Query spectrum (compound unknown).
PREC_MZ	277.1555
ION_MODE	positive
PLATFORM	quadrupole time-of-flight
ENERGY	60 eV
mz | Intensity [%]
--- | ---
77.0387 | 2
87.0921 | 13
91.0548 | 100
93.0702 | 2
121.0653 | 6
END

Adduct [M+H]+ -> M = 277.1555 - 1.0073 = 276.1482 Da
14 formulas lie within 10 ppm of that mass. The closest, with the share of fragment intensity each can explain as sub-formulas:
C8H20N8OS +0.5 ppm, 100%
C15H20N2O3 +3.0 ppm, 100%
C13H17FN6 -6.0 ppm, 100%
C9H21N6O2P +6.7 ppm, 100%
Peak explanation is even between C15H20N2O3 and C13H17FN6. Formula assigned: C15H20N2O3 (+3.0 ppm, RDBE 7).
Top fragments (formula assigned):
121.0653 C8H9O+, loss of C7H12N2O2
91.0548 C7H7+, loss of C8H14N2O3; benzyl/tropylium
87.0921 C4H11N2+, loss of C11H10O3
Fragments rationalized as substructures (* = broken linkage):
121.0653 *Cc1ccccc1OC
91.0548 *Cc1ccccc1*
87.0921 *N1CCN(*)CC1
What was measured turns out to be COc1ccccc1CC(=O)N1CCN(C(C)=O)CC1, i.e. C15H20N2O3.
